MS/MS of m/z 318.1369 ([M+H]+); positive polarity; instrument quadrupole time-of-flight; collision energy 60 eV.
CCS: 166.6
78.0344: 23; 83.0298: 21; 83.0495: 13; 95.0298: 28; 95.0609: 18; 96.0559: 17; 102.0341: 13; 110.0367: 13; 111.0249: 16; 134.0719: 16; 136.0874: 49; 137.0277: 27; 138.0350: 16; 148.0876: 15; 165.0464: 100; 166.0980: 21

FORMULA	C15H16FN5O2
SMILES	O1CCC(CNc2nc3c(F)cccc3o2)C1c1nnc(C)[nH]1
